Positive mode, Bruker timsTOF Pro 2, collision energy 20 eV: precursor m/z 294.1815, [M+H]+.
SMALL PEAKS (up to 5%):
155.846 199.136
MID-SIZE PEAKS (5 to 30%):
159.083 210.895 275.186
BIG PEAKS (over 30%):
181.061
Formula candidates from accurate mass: C15H23N3O3 (+1.0 ppm), C13H28NO4P (-4.7 ppm), C13H20FN7 (-7.5 ppm); 13 CHNOPSFCl formulas within 10 ppm
Molecular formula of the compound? C15H23N3O3
Determine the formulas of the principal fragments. 181.061 C8H9N2O3+
Structural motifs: amide; tertiary amine; furan
Annotated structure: c1c(C(=O)N(CCN(C)C)C2CCCC2)coc1C(N)=O
